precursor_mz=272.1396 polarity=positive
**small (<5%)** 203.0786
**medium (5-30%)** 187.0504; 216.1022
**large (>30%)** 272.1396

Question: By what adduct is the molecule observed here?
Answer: [M+H]+
Question: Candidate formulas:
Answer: C15H17N3O2 (+0.9 ppm), C10H20F3N3S (-2.5 ppm), C9H23Cl2N5 (-2.7 ppm), C7H21N5O4S (+3.3 ppm), C10H18ClN7 (+4.1 ppm); 9 CHNOPSFCl formulas within 5 ppm
Question: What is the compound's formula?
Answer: C15H17N3O2
Question: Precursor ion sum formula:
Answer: C15H18N3O2+
Question: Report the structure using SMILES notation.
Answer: Cc1noc(-c2ccc(C(=O)N3CCCCC3)cc2)n1
Question: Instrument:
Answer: Orbitrap ID-X
Question: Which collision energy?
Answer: 20% (normalized)
